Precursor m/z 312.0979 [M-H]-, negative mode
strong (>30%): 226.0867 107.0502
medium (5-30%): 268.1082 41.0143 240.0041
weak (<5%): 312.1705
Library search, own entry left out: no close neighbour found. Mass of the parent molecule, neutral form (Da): 313.1063. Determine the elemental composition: C16H15N3O4. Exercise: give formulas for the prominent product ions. 268.1082 C15H14N3O2-; 107.0502 C7H7O-; 41.0143 CHN2-. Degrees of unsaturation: 11. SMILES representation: NC(N)=Nc1ccc(C(=O)Oc2ccc(CC(=O)O)cc2)cc1. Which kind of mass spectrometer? Orbitrap ID-X. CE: NCE 20.
